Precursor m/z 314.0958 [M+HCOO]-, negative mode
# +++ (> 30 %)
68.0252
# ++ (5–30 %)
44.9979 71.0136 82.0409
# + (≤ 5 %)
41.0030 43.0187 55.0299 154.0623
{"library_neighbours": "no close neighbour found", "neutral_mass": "269.0976", "formula": "C12H13F2N3O2", "groups": "alcohol, benzene ring, aryl fluoride", "smiles": "CC(O)C(O)(Cn1cncn1)c1ccc(F)cc1F", "instrument": "Orbitrap ID-X", "collision_energy": "NCE 60%"}
